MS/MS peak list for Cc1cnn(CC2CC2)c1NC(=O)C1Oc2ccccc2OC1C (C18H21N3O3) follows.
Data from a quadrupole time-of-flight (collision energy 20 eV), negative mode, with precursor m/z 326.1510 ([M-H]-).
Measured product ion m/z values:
S 30-100%: 149.0243 [C8H5O3-]; 326.1505 [C18H20N3O3-] | M 5-30%: 121.0298 [C7H5O2-]; 150.1034 [C8H12N3-]; 218.1293 [C12H16N3O-]; 254.1290 [C15H16N3O-] | W 0-5%: 93.0337 [C6H5O-]; 108.0209; 109.0288 [C6H5O2-]; 149.0604 [C9H9O2-]; 175.0397 [C10H7O3-]; 242.1298 [C14H16N3O-]
